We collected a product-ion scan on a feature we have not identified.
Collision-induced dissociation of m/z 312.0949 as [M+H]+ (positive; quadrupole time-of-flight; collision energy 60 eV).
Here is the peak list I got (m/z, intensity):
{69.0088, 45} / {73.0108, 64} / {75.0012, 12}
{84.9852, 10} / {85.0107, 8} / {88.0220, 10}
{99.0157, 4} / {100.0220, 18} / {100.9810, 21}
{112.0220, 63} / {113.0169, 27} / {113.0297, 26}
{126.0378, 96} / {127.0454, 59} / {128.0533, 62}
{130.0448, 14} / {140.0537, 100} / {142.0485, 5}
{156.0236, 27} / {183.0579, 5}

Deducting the [M+H]+ adduct from the precursor gives 312.0949 - 1.0073 = 311.0876 Da.
Searched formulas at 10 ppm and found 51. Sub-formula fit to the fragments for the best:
C12H17N5OS2 +0.6 ppm, 99%
C9H18FN5O2S2 -3.1 ppm, 99%
C9H15F2N5O3S +4.0 ppm, 100%
Coverage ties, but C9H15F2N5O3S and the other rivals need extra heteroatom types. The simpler C12H17N5OS2 is right (+0.6 ppm; RDBE 7).
Explaining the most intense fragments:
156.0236 C5H6N3OS+, loss of C7H12N2S
140.0537 C7H10NS+, loss of C5H8N4OS
128.0533 C6H10NS+, loss of C6H8N4OS
127.0454 C6H9NS+, loss of C6H9N4OS
126.0378 C6H8NS+, loss of C6H10N4OS
113.0297 C5H7NS+, loss of C7H11N4OS
113.0169 C4H5N2S+, loss of C8H13N3OS
112.0220 C5H6NS+, loss of C7H12N4OS
69.0088 C2HN2O+, loss of C10H17N3S2
Substructure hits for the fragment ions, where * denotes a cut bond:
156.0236 *C(=O)Nc1nnc(CC)s1
140.0537 *CC(C)c1ncc(C)s1
128.0533 *C(C)c1ncc(C)s1
127.0454 *C(C)c1ncc(C)s1
Result: 3-(5-ethyl-1,3,4-thiadiazol-2-yl)-1-[2-(5-methyl-1,3-thiazol-2-yl)propyl]urea | C12H17N5OS2 | C(NC(=O)Nc1nnc(CC)s1)C(C)c1ncc(C)s1
